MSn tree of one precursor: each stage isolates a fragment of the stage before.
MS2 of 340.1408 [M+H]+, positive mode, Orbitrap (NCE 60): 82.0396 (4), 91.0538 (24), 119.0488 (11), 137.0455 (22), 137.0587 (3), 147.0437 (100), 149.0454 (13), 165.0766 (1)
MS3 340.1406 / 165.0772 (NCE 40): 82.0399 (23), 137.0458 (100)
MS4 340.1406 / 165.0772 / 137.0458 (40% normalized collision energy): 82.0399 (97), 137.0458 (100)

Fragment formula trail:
C17H18N5O3+, minus C10H9NO2 gives C7H9N4O+, minus C2H4 gives C5H5N4O+
What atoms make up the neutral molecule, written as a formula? C17H17N5O3. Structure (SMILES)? CCOc1nccn2c(CNC(=O)c3ccc(C(C)=O)cc3)nnc12.
